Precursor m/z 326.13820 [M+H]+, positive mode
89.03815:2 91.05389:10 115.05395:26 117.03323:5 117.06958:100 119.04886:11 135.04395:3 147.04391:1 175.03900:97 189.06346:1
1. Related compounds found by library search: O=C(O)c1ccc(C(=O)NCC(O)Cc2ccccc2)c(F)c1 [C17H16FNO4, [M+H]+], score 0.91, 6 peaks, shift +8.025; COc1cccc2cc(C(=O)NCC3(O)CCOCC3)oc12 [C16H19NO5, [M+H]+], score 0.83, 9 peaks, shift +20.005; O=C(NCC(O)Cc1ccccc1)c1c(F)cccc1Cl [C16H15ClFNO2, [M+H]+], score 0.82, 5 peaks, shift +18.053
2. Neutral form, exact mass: 325.1314
3. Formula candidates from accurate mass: C7H19F4N7OS (+0.4 ppm), C19H19NO4 (-1.5 ppm), C10H18F3N7S (+3.9 ppm); 23 CHNOPSFCl formulas within 5 ppm
4. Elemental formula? C19H19NO4
5. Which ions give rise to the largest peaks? 175.03900 C10H7O3+, 117.06958 C9H9+, 115.05395 C9H7+
6. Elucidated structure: COc1cccc2cc(C(=O)NCCC(O)c3ccccc3)oc12
7. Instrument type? Orbitrap ID-X
8. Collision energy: NCE 60%
